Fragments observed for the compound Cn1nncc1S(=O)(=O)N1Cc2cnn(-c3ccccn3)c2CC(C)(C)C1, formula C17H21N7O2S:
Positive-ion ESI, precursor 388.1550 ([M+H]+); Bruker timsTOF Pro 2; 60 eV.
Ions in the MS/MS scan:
S [30-100%] | 145.077; 172.088
M [5-30%] | 149.108; 157.066; 158.072; 171.082; 198.104; 200.119; 210.104; 214.135; 226.135; 243.161
CCS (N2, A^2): 186.2
